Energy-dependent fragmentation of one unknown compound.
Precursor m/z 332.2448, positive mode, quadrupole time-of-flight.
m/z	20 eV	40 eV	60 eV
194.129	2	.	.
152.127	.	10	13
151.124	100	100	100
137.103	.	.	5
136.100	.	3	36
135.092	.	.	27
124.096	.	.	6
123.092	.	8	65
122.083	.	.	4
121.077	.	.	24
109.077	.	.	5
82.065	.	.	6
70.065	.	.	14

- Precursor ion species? [M+H]+
- For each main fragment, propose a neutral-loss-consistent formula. 151.124 C9H15N2+, 136.100 C8H12N2+, 135.092 C8H11N2+, 123.092 C7H11N2+, 121.077 C7H9N2+, 70.065 C4H8N+
- Elemental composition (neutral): C18H29N5O
- Report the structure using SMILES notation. CCc1nn(C)c(CC)c1CNC1CCCOC1c1nccn1C
